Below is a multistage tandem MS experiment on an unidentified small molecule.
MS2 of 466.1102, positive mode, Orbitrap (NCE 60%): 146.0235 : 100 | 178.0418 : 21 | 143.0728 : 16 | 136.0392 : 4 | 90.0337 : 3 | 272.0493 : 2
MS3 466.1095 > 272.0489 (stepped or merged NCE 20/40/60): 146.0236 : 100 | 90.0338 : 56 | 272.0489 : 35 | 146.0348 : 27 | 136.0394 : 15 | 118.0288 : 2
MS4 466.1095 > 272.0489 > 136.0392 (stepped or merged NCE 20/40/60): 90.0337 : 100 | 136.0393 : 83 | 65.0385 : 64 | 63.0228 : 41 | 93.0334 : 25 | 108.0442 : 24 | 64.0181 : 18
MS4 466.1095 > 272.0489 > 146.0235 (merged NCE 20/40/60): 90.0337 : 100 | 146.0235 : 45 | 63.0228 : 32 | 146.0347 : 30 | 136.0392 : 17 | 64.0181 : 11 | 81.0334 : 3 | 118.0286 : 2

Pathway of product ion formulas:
C23H21ClN5O2S+ -(C10H11ClN2)-> C13H10N3O2S+ -(C5H6N2S)-> C8H4NO2+
Q: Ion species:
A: [M+H]+
Q: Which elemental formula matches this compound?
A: C23H20ClN5O2S
Q: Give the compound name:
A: N-(3-{[2-(5-CHLORO-1H-INDOL-3-YL)ETHYL]CARBAMOYL}PHENYL)-5-CYCLOPROPYL-1,3,4-THIADIAZOLE-2-CARBOXAMIDE
Q: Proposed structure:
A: O=C(NCCc1c[nH]c2ccc(Cl)cc12)c1cccc(NC(=O)c2nnc(C3CC3)s2)c1
